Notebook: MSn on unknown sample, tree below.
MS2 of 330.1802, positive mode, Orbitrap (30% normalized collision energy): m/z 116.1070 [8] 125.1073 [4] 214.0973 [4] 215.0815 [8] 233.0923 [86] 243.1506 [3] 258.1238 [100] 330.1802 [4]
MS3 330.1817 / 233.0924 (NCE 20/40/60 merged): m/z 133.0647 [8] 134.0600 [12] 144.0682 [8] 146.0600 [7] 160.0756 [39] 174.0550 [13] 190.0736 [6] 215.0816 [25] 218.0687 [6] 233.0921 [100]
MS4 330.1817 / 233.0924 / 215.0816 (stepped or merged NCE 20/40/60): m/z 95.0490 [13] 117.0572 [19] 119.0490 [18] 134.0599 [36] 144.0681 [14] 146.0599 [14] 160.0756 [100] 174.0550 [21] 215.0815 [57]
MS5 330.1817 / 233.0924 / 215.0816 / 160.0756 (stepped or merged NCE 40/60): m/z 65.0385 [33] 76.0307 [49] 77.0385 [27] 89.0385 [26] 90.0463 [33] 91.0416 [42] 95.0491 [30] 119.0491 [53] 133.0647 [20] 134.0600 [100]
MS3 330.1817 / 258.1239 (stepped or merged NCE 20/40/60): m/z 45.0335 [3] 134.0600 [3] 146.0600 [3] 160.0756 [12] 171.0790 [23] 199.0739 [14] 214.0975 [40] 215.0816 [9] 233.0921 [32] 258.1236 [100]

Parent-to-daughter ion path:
C18H24N3O3+, minus C4H8O gives C14H16N3O2+
1. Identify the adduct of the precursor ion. [M+H]+
2. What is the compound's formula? C18H23N3O3
3. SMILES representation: COc1cccc(-c2nc(C(=O)N3CCOCC3(C)C)c(C)[nH]2)c1
